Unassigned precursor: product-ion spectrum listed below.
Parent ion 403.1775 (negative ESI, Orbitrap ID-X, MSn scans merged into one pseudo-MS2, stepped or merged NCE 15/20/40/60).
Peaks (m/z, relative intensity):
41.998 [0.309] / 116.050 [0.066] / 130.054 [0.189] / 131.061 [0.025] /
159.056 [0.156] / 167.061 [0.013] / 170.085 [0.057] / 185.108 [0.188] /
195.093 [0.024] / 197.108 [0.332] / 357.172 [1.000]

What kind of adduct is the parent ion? [M+HCOO]-. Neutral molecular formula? C22H22N4O. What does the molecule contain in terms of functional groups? amide; nitrile; benzene ring; piperidine; imidazole. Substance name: 4-{4-[(1H-1,3-benzodiazol-2-yl)methyl]piperidine-1-carbonyl}-3-methylbenzonitrile. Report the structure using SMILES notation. Cc1cc(C#N)ccc1C(=O)N1CCC(Cc2nc3ccccc3[nH]2)CC1.
